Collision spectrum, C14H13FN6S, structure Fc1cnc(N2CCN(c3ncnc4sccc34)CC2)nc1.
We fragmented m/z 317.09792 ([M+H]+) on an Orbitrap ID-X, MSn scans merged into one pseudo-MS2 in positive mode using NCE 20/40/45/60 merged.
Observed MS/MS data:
44.04945 / 114 = C2H6N+
115.03004 / 143
135.00092 / 300 = C6H3N2S+
140.06175 / 213 = C6H7FN3+
151.03225 / 158
166.07736 / 334 = C8H9FN3+
178.04319 / 1000 = C8H8N3S+
317.09777 / 662 = C14H14FN6S+
